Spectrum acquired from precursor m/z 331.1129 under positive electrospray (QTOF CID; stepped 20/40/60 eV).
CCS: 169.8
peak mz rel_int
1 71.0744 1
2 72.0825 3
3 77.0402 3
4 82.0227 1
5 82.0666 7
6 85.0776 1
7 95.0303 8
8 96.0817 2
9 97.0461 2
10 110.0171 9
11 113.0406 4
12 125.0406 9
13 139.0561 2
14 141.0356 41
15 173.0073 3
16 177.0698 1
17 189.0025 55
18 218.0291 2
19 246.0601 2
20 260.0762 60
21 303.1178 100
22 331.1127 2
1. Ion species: [M+H]+
2. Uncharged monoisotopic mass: 330.1050
3. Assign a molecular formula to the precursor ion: C14H20FN2O4S+
4. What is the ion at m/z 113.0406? C6H6FO+
5. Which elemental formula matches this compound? C14H19FN2O4S
6. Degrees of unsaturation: 6
7. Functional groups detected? lactam; methoxy; sulfonamide; benzene ring; aryl fluoride
8. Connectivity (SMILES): CCC1C(=O)NCCCN1S(=O)(=O)c1ccc(OC)cc1F
